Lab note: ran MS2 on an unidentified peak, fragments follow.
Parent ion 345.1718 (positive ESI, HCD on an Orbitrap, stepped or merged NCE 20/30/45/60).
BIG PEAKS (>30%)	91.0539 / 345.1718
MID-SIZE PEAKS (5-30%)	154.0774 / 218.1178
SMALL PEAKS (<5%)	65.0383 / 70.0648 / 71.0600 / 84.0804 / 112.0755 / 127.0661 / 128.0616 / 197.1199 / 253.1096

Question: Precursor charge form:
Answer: [M+H]+
Question: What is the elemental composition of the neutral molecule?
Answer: C18H21FN4O2
Question: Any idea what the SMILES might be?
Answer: Cc1ncnc(N2CCN(C(=O)COCc3ccccc3)CC2)c1F
